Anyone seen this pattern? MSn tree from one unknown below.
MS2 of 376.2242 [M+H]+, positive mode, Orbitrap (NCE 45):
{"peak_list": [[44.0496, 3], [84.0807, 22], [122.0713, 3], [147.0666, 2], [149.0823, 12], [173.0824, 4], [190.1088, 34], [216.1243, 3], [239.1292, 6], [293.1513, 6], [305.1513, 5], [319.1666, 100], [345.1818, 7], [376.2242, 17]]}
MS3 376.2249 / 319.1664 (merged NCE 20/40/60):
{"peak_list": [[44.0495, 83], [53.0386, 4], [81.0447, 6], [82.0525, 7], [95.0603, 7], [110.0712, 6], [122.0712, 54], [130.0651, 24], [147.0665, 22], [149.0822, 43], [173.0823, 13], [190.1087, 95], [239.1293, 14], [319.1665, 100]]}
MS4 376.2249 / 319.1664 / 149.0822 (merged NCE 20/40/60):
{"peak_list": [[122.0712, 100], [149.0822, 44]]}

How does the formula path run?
C21H26N7+, minus C3H7N gives C18H19N6+
Elemental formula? C21H25N7. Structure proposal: Cc1cc(Nc2cc(N3CCN(C)CC3)nc(C=Cc3ccccc3)n2)n[nH]1.
